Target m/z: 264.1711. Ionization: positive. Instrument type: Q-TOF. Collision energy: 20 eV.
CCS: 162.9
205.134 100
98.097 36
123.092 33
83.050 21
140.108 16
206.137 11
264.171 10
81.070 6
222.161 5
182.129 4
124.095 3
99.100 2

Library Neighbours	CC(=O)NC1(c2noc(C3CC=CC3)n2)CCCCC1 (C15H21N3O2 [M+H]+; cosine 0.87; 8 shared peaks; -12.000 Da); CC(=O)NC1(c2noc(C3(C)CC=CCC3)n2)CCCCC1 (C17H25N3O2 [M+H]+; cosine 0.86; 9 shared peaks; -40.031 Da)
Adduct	[M+H]+
Formula	C14H21N3O2
Smiles	CC(=O)NC1(c2noc(C3CC3C)n2)CCCCC1
